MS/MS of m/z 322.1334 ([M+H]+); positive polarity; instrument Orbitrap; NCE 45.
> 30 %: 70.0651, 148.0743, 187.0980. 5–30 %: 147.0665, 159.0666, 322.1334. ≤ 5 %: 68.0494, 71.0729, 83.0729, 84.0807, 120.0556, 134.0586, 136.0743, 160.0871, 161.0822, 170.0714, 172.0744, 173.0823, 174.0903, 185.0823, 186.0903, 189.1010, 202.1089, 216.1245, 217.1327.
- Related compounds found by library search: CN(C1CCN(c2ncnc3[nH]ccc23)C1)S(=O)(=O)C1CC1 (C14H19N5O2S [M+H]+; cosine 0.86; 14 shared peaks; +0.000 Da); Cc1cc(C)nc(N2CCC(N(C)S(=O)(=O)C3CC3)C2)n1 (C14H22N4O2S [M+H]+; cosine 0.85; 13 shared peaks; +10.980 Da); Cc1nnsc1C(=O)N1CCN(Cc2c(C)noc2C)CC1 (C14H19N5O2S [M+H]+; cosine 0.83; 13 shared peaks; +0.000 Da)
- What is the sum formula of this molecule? C14H19N5O2S
- Can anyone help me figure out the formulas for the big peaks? 187.0980 C10H11N4+, 170.0714 C10H8N3+, 161.0822 C8H9N4+, 159.0666 C8H7N4+, 148.0743 C7H8N4+, 147.0665 C7H7N4+, 120.0556 C6H6N3+, 70.0651 C4H8N+
- Rings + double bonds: 8
